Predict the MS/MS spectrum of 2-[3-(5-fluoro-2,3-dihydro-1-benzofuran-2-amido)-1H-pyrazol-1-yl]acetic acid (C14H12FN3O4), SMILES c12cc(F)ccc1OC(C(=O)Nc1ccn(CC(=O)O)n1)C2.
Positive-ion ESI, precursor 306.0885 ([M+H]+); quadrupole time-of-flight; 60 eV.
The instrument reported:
mz,intensity,formula
79.031,2,
83.030,14,C5H4F+
95.027,2,
96.057,20,
101.040,5,
109.046,100,C7H6F+
122.036,21,
137.041,5,C8H6FO+
152.046,3,
CCS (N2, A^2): 172.5
